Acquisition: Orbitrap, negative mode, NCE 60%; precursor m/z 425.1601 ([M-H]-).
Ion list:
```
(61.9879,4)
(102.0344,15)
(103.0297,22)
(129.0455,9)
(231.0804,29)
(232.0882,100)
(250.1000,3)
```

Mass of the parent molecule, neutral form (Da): 426.1692
Formulas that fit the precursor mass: C21H18N10O (+2.0 ppm), C23H29F3S2 (+2.6 ppm), C25H22N4O3 (-4.3 ppm), C12H29F3N6O3S2 (-4.9 ppm); 89 CHNOPSFCl formulas within 5 ppm
Which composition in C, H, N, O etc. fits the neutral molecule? C25H22N4O3
Report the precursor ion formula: C25H21N4O3-
What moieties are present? amide, methoxy, benzene ring, pyridine, pyrimidine
Candidate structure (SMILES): COc1cc(CNC(=O)c2cnc(-c3ccccc3)nc2-c2ccncc2)cc(OC)c1
